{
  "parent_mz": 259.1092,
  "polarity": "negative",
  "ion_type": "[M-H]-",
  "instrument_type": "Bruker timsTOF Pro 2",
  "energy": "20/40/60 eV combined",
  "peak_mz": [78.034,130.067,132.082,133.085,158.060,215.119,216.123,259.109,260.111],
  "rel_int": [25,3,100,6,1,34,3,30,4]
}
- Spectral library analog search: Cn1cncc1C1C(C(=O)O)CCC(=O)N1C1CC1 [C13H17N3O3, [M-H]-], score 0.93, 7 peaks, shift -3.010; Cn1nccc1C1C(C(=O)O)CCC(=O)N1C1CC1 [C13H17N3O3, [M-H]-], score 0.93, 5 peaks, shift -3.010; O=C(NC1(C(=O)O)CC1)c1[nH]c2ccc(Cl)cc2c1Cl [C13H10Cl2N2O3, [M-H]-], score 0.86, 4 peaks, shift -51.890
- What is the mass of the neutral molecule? 260.1161
- Which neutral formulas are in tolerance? C6H18ClFN6O2 (+0.4 ppm), C14H16N2O3 (+1.5 ppm), C12H18F2N2S (+2.3 ppm); 18 CHNOPSFCl formulas within 10 ppm
- What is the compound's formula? C14H16N2O3
- What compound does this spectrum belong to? rac-(2R,3R)-1-cyclopropyl-6-oxo-2-(pyridin-4-yl)piperidine-3-carboxylic acid
- Elucidated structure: O=C(O)C1CCC(=O)N(C2CC2)C1c1ccncc1
